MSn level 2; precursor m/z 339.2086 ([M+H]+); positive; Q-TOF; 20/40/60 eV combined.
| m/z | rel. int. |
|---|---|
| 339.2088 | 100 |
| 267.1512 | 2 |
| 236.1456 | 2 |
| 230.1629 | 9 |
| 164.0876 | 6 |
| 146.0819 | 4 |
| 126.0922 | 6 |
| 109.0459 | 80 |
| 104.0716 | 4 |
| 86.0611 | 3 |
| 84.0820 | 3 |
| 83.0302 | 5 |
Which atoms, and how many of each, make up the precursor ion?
C18H28FN2O3+
Which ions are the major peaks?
230.1629 C11H22N2O3+, 164.0876 C10H11FN+, 146.0819 C6H12NO3+, 126.0922 C7H12NO+, 109.0459 C7H6F+, 104.0716 C4H10NO2+, 86.0611 C4H8NO+, 84.0820 C5H10N+
Label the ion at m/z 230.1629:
C11H22N2O3+
What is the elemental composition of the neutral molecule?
C18H27FN2O3
Unsaturation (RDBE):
6
Predicted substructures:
amide; tertiary amine; benzene ring; morpholine; aryl fluoride
Tentative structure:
CN(C)C(=O)COCC1CN(Cc2ccc(F)cc2)CC(C)(C)O1
